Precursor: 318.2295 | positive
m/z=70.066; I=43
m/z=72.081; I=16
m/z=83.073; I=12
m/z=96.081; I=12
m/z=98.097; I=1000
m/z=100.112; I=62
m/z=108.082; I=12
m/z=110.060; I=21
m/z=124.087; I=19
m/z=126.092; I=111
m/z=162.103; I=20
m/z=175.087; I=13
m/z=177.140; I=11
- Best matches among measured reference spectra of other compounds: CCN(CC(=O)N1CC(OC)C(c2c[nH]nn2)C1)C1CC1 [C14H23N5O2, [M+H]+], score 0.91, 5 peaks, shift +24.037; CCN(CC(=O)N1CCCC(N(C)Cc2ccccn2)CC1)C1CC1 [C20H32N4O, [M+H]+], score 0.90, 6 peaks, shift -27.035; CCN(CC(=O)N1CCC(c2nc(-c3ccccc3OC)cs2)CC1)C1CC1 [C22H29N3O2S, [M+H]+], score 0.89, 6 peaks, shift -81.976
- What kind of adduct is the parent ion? [M+H]+
- Which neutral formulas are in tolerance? C17H27N5O (+2.1 ppm), C15H32N3O2P (-3.1 ppm), C12H27F4N5 (+6.2 ppm), C16H31NO5 (+6.3 ppm), C14H31N5OS (-8.5 ppm); 8 CHNOPSFCl formulas within 10 ppm
- Elemental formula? C17H27N5O
- Which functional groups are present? amide, tertiary amine, pyrrolidine, pyrimidine
- Candidate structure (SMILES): CCN(CC(=O)N1CCC(N(C)Cc2ncccn2)C1)C1CC1
- MS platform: Bruker timsTOF Pro 2
- Energy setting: 40 eV
- Collision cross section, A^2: 178.5
